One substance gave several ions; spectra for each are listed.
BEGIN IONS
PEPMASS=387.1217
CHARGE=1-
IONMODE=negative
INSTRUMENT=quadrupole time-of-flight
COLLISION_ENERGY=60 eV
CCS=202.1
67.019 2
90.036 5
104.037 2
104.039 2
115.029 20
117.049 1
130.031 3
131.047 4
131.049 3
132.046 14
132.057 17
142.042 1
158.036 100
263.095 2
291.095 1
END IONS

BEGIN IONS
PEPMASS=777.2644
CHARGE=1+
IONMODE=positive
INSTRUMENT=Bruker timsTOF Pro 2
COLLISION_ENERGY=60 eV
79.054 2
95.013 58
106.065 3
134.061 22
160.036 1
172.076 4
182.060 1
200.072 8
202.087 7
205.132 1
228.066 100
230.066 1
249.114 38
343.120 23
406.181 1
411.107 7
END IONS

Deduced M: 388.1290 from 387.1217 as [M-H]-; 388.1286 from 777.2644 as [2M+H]+.
1. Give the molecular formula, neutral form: C20H16N6O3
2. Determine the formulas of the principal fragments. from the [2M+H]+ precursor, 228.066 C13H10NO3+; 202.087 C12H12NO2+; 172.076 C11H10NO+; 134.061 C8H8NO+; 95.013 C5H3O2+
3. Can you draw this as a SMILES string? Cc1ccc(C(=O)Nc2cccc(-n3cnnn3)c2)cc1NC(=O)c1ccco1
